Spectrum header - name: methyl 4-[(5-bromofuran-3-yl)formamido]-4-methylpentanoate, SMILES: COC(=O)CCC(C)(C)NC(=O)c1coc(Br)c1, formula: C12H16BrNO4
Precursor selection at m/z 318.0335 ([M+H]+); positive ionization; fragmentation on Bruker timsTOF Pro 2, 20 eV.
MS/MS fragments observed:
strong (>30%): 97.0658 [C6H9O+] 129.0919 [C7H13O2+] 172.9239 [C5H2BrO2+] 189.9504 [C5H5BrNO2+]
medium (5-30%): 69.0710 [C5H9+] 286.0080 [C11H13BrNO3+] 318.0329 [C12H17BrNO4+]
